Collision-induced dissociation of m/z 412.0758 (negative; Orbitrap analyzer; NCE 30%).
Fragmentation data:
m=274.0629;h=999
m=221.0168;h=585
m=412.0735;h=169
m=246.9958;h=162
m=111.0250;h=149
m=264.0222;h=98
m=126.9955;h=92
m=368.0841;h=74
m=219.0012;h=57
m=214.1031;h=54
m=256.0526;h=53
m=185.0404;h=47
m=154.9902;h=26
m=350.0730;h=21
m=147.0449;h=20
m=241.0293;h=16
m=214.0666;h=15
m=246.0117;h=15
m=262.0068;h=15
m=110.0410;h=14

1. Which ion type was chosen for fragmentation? [M-H]-
2. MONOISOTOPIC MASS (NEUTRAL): 413.0830
3. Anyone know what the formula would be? C22H17ClFNO4
4. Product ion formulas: 368.0841 C21H16ClFNO2-; 274.0629 C15H13ClNO2-; 264.0222 C16H7ClNO-; 256.0526 C15H11ClNO-; 214.1031 C14H13FN-; 185.0404 C12H6FO-; 126.9955 C6H4ClO-; 111.0250 C6H4FO-
5. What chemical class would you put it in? Benzene and substituted derivatives / Benzoic acids and derivatives
6. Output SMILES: CC(NC(=O)c1cc(Cl)ccc1Oc1ccc(F)cc1)c1ccc(C(=O)O)cc1
